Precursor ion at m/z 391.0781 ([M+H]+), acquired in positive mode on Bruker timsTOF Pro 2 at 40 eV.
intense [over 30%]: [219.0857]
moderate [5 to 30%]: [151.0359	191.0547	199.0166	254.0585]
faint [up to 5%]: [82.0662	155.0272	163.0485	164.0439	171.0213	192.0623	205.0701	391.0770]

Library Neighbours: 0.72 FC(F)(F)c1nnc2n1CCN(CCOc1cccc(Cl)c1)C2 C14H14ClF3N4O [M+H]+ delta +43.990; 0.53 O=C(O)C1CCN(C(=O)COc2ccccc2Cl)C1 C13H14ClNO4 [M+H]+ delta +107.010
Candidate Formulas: C15H14ClF3N4O3 (+0.4 ppm), C16H21ClFN2O2PS (-6.6 ppm), C14H14N8O2S2 (+6.9 ppm), C16H7FN10O2 (-7.5 ppm); 209 CHNOPSFCl formulas within 10 ppm
Formula: C15H14ClF3N4O3
Fragments: 254.0585 C12H13ClNO3+, 219.0857 C8H10F3N4+, 191.0547 C6H6F3N4+
Groups: carboxylic acid, tertiary amine, benzene ring, trifluoromethyl, aryl chloride
Smiles: C(CN1CCn2c(nnc2C(F)(F)F)C1)Oc1ccc(C(=O)O)cc1Cl
Name: 3-chloro-4-{2-[3-(trifluoromethyl)-5H,6H,7H,8H-[1,2,4]triazolo[4,3-a]pyrazin-7-yl]ethoxy}benzoic acid
